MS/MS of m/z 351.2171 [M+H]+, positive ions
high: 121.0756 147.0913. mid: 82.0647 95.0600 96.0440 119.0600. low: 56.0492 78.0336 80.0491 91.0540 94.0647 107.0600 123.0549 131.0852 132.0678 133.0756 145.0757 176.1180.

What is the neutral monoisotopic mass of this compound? 350.2107. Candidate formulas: C13H27F5N4O (-1.9 ppm), C14H23FN10 (+2.0 ppm), C21H26N4O (-2.4 ppm); 14 CHNOPSFCl formulas within 5 ppm. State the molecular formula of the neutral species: C21H26N4O. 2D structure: O=C(CN1CCN(c2ccccn2)CC1)N1CC(Cc2ccccc2)C1. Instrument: Orbitrap ID-X. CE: 60% (normalized).
